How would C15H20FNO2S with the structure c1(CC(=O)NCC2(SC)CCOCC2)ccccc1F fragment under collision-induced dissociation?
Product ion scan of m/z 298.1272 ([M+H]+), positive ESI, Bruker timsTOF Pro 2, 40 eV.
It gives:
Masse 67.0545 Int. 9;
Masse 69.0557 Int. 2;
Masse 69.0706 Int. 9;
Masse 77.0391 Int. 5;
Masse 79.0551 Int. 13;
Masse 81.0576 Int. 3;
Masse 84.0814 Int. 13;
Masse 96.0814 Int. 14;
Masse 97.0651 Int. 100;
Masse 109.0452 Int. 71;
Masse 114.0914 Int. 6;
Masse 115.0578 Int. 8;
Masse 154.0687 Int. 6
